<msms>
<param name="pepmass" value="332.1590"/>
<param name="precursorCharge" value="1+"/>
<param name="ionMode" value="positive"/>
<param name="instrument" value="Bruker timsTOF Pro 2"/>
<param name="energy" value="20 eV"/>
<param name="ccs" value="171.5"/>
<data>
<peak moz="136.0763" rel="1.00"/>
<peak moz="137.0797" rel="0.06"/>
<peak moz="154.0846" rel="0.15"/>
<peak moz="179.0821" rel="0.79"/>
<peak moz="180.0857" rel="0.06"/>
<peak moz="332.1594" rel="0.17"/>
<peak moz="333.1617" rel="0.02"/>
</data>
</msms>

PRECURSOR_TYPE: [M+H]+
Proposed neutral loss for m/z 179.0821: C6H10F3N
Which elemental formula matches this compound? C15H20F3N3O2
Which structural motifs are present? urea, pyridine, piperidine, trifluoromethyl
Please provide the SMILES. Cc1ccc(CNC(=O)N2CCCC(C(F)(F)F)C2)c(=O)n1C
